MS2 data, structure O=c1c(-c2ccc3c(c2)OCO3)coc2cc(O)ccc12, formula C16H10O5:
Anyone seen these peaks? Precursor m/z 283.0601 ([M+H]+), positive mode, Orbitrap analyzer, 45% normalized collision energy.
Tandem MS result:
<mz_values>141.0698 169.0648 181.0650 183.0441 197.0598 225.0547 227.0702 253.0496 283.0603</mz_values>
<intensity_values>0.07 0.11 0.03 0.10 0.15 1.00 0.07 0.81 0.46</intensity_values>
<ann>"" "" "" "" "" "C14H9O3+" "C14H11O3+" "C15H9O4+" "C16H11O5+"</ann>
